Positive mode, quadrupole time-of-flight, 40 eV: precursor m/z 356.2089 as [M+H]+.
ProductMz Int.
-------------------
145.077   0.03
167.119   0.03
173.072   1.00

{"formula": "C19H25N5O2", "rdbe": "10", "smiles": "Cc1ccc2c(C(=O)NC3(C)CCN(C4CCNC4=O)C3)cnn2c1C"}
